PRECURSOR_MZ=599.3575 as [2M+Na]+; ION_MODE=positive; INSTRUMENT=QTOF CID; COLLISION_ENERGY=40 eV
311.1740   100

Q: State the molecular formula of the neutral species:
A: C17H24N2O2
